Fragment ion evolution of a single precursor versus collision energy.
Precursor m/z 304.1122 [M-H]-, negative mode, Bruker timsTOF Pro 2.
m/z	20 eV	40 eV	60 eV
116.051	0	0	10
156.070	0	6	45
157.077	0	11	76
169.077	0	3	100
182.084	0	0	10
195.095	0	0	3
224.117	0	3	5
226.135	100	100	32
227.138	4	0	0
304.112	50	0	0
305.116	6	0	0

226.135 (C14H16N3-) rules the low-energy spectrum, and 169.077 (C11H9N2-) rules the high-energy one.
1. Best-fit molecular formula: C15H19N3O2S
2. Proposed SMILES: CS(=O)(=O)N1CCCC(c2nc(-c3ccccc3)c[nH]2)C1
